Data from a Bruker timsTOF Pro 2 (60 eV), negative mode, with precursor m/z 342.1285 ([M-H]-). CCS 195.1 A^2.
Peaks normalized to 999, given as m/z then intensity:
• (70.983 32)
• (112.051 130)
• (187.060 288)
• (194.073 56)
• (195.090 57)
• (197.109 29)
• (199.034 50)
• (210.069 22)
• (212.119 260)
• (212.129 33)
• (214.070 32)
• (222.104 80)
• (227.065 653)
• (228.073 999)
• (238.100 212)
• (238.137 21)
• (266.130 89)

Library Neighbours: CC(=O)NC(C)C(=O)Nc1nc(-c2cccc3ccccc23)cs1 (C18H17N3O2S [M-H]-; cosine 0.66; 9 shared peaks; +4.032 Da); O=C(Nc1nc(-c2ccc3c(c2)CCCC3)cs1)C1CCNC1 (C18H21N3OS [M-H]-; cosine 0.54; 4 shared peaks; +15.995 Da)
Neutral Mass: 343.1354
Formula: C18H21N3O2S
Smiles: CC(=O)NC(C)C(=O)Nc1nc(-c2ccc3c(c2)CCCC3)cs1
